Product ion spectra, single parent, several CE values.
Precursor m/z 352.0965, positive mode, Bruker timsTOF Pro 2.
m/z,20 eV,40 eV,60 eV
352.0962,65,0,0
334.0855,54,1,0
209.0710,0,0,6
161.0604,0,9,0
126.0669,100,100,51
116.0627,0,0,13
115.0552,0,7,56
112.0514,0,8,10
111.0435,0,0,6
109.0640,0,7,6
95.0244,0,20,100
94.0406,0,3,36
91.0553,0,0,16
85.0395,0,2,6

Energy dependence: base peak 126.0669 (C5H8N3O+) at low CE -> 95.0244 (C4H3N2O+) at high CE.
adduct: [M+H]+
fragments: 334.0855 C15H16N3O4S+, 126.0669 C5H8N3O+, 116.0627 C9H8+, 115.0552 C9H7+, 112.0514 C4H6N3O+, 95.0244 C4H3N2O+, 94.0406 C4H4N3+, 91.0553 C7H7+
formula: C15H17N3O5S
smiles: COc1nn(C)cc1NS(=O)(=O)c1cc(C(=O)O)cc2c1CCC2
